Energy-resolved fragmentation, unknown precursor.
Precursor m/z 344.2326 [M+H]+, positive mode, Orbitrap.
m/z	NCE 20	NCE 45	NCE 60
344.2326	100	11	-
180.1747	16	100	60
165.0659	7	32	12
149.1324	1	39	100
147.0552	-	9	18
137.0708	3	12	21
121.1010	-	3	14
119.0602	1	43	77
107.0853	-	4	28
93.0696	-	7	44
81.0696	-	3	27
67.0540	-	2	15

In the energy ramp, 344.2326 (C20H30N3O2+) starts as the base peak and 149.1324 (C11H17+) ends as it.
List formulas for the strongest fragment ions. 180.1747 C12H22N+, 165.0659 C8H9N2O2+, 149.1324 C11H17+, 147.0552 C8H7N2O+, 137.0708 C7H9N2O+, 121.1010 C9H13+, 119.0602 C7H7N2+, 107.0853 C8H11+
Formula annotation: C20H29N3O2
SMILES: C12(CN(C)C(=O)c3cn[nH]c3C3CCOC3)CC3CC(CC(C3)C1)C2
